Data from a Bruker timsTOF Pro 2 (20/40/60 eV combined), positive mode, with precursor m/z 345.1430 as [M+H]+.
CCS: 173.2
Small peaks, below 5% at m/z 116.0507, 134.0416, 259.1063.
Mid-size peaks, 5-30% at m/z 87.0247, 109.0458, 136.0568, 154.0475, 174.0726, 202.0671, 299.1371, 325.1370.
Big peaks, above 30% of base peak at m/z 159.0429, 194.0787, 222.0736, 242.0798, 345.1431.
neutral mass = 344.1348
formula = C16H19F3N2O3
rdbe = 7
groups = amide, lactam, alcohol, benzene ring, trifluoromethyl
smiles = CC(C)(O)C(=O)NC1CC(=O)N(Cc2ccccc2C(F)(F)F)C1
